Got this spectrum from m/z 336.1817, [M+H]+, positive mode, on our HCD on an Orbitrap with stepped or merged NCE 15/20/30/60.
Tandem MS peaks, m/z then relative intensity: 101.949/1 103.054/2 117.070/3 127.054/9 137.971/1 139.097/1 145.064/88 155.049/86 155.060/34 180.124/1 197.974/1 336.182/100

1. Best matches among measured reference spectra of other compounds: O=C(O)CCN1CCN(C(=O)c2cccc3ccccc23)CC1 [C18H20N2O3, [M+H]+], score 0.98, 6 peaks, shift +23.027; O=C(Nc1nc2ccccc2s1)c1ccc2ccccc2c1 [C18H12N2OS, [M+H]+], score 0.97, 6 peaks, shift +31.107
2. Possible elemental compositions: C15H26FNO6 (0.0 ppm), C19H21N5O (-0.6 ppm), C19H29NS2 (+0.8 ppm), C14H21F4N5 (+3.3 ppm); 13 CHNOPSFCl formulas within 5 ppm
3. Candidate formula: C19H21N5O
4. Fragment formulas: 155.049 C11H7O+, 127.054 C10H7+
5. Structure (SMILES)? Cc1nnc(N2CCN(C(=O)c3cccc4ccccc34)CC2)n1C
